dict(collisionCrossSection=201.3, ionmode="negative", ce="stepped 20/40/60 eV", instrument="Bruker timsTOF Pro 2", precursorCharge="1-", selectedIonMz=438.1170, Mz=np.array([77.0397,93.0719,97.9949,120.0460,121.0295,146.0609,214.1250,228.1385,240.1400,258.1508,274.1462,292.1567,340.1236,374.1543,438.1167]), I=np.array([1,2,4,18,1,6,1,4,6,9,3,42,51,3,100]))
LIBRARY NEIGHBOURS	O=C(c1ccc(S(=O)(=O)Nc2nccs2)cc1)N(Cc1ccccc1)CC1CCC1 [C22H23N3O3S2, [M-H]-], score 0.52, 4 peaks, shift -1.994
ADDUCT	[M-H]-
FORMULA	C19H25N3O5S2
GROUPS	amide, alcohol, sulfonamide, benzene ring, piperidine, thiazole
SMILES	O=C(c1ccc(S(=O)(=O)Nc2nccs2)cc1)N1CCC(CCO)(CCO)CC1
